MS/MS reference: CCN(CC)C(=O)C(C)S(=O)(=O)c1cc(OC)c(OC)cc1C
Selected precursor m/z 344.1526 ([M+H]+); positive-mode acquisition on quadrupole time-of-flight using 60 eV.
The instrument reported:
s over 30%: 91.055 [C7H7+],107.050 [C7H7O+],109.065 [C7H9O+],121.029,136.053 [C8H8O2+],137.060 [C8H9O2+]
m 5 to 30%: 65.039,72.081 [C4H10N+],74.097 [C4H12N+],77.039 [C6H5+],78.047,79.054,81.070,93.034 [C6H5O+],94.042 [C6H6O+],100.112 [C6H14N+],139.075 [C8H11O2+],151.076 [C9H11O2+],152.084 [C9H12O2+],164.083
Ion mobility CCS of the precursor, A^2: 177.0
